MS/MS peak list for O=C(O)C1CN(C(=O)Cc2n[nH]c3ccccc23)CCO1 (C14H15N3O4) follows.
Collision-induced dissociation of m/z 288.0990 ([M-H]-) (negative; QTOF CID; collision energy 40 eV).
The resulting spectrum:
101.0389 10
129.0456 5
130.0510 100
131.0599 19
155.0494 2
157.0404 8
200.0828 3
